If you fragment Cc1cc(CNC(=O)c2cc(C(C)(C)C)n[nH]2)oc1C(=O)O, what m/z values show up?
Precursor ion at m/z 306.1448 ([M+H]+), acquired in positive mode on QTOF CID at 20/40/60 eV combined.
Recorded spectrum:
Peak m/z	norm. int.	label
83.0496	5	C5H7O+
93.0343	8	C6H5O+
111.0446	13	C6H7O2+
139.0398	100	C7H7O3+
151.0874	21	C8H11N2O+
288.1352	11	C15H18N3O3+
306.1460	3	C15H20N3O4+
Collision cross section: 174.8
